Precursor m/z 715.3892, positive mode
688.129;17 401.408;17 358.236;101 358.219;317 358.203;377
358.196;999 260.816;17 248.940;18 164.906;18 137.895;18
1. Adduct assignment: [2M+H]+
2. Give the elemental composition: C17H23N7O2
3. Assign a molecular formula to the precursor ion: C34H47N14O4+
4. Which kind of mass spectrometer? Bruker timsTOF Pro 2
5. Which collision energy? 20 eV
6. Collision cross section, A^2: 267.4
